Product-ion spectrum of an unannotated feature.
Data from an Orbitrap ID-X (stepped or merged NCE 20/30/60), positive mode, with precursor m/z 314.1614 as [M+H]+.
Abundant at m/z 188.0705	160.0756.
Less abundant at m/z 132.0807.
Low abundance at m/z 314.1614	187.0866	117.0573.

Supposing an [M+H]+ ion, M works out to 314.1614 - 1.0073 = 313.1541 Da.
Accurate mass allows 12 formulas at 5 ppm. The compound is C16H19N5O2 (+0.8 ppm, 10 rings plus double bonds).
Fragment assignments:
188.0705 C11H10NO2+, loss of C5H10N4
187.0866 C11H11N2O+, loss of C5H9N3O
160.0756 C10H10NO+, loss of C6H10N4O
132.0807 C9H10N+, loss of C7H10N4O2
117.0573 C8H7N+, loss of C8H13N4O2
The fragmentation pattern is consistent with CC(NC(=O)c1ccccc1N1CCCC1=O)c1nncn1C, formula C16H19N5O2.
